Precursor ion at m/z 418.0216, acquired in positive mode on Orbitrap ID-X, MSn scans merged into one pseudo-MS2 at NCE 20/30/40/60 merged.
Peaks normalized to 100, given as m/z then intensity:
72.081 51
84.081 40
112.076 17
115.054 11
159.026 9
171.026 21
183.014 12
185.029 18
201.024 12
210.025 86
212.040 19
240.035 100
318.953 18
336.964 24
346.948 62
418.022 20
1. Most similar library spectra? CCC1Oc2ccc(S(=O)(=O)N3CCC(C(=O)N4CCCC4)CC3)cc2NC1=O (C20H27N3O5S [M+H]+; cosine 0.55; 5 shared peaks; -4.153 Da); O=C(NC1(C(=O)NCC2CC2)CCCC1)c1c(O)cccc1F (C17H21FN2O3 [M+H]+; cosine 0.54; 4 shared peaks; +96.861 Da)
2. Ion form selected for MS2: [M+H]+
3. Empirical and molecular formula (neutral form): C18H16BrN3O2S
4. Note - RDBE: 12
5. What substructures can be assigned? amide, benzene ring, pyrrolidine, thiophene, pyrimidine, aryl bromide
6. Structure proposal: C1CCCN1C(=O)Cn1cnc2scc(-c3ccc(Br)cc3)c2c1=O
